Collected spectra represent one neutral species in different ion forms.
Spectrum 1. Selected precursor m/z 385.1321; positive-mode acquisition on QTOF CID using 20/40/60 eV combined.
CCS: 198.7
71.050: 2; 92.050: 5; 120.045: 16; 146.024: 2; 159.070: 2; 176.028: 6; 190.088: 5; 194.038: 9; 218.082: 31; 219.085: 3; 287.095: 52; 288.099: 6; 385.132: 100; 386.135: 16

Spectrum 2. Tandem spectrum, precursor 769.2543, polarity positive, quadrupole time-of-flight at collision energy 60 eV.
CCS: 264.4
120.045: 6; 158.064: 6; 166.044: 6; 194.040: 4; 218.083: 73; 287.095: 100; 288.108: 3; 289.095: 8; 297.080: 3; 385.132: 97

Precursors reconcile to 384.1248 from 385.1321 as [M+H]+, 384.1235 from 769.2543 as [2M+H]+.
FORMULA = C21H21ClN2O3
FRAGMENTS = from the [M+H]+ precursor, 287.095 C16H16ClN2O+, 218.082 C12H12NO3+, 194.038 C10H9ClNO+, 176.028 C10H7ClN+, 120.045 C7H6NO+
SMILES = c12ccc(Cl)cc1CN(C(=O)c1cccc(NC(=O)C3CCCO3)c1)CC2
